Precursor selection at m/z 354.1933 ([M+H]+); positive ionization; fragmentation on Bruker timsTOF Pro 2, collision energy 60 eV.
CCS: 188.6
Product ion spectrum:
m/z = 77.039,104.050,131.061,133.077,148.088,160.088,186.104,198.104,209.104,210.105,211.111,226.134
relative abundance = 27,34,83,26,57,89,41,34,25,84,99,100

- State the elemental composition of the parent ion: C19H24N5O2+
- What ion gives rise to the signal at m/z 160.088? C9H10N3+
- Neutral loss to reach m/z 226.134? C5H8N2O2
- Predicted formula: C19H23N5O2
- State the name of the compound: 2-{3-[(3-cyclopropyl-1,2,4-oxadiazol-5-yl)methyl]-3-hydroxypiperidin-1-yl}-4,6-dimethylpyridine-3-carbonitrile
- Putative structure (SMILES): Cc1cc(C)c(C#N)c(N2CCCC(O)(Cc3nc(C4CC4)no3)C2)n1
